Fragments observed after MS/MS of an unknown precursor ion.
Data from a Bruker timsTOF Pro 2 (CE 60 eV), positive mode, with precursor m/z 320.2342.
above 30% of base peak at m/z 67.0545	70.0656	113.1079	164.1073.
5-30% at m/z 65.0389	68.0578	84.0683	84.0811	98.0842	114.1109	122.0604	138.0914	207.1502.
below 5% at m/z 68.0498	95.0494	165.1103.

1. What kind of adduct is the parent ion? [M+H]+
2. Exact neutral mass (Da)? 319.2260
3. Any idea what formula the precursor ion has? C18H30N3O2+
4. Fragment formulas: 164.1073 C10H14NO+, 113.1079 C6H13N2+, 67.0545 C5H7+
5. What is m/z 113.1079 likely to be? C6H13N2+
6. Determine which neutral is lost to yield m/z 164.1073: C8H16N2O
7. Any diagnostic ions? 84.0811 = tetrahydropyridinium (piperidine type)
8. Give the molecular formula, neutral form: C18H29N3O2
9. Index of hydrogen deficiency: 6
10. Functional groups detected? amide, tertiary amine, piperidine, piperazine
11. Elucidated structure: CC(C(=O)N1CCCCC1)N1CCN(C(=O)C2CC=CC2)CC1
